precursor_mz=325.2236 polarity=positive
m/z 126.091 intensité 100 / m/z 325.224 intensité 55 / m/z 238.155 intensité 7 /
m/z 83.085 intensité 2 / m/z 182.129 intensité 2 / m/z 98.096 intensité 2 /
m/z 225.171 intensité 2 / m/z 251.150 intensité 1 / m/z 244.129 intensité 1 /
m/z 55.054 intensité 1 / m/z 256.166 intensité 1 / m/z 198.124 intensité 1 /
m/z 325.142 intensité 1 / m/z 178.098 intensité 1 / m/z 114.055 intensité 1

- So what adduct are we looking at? [M+H]+
- Formula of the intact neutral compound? C16H28N4O3
- Fragment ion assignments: 238.155 C12H20N3O2+, 126.091 C7H12NO+
- Structure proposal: O=C(N1CCCCCC1)N1CCN(C(=O)N2CCOCC2)CC1
- Instrument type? Orbitrap ID-X
- Energy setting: 20% (normalized)
